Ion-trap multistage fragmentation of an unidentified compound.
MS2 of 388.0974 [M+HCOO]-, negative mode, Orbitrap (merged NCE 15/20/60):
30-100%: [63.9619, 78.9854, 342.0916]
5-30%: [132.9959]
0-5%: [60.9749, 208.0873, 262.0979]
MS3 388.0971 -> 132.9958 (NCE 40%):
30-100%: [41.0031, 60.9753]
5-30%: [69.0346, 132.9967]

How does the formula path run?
C18H18N3O5S- -(C14H13N3O2)-> C4H5O3S-
{"formula": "C17H17N3O3S", "smiles": "CS(=O)(=O)CCC(=O)Nc1ccc(-n2cnc3ccccc32)cc1"}
